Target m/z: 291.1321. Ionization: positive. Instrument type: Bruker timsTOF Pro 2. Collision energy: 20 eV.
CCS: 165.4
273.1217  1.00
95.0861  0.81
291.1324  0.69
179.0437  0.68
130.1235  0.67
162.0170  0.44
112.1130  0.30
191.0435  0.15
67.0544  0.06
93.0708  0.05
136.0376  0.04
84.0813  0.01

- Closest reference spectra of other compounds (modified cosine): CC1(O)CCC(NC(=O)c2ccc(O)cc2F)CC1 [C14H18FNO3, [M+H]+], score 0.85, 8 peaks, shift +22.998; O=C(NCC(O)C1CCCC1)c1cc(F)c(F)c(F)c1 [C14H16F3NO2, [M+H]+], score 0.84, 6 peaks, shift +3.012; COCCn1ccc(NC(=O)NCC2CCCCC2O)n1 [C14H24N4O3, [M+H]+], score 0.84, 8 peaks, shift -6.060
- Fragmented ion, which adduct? [M+H]+
- Formula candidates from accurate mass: C13H17F3N2O2 (+2.1 ppm), C11H14N8O2 (+2.9 ppm), C18H20ClF (+3.7 ppm), C19H15FN2 (+10.0 ppm); 27 CHNOPSFCl formulas within 10 ppm
- Best-fit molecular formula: C13H17F3N2O2
- Can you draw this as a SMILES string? O=C(NCC1(CCO)CCC1)c1ccc(C(F)(F)F)[nH]1
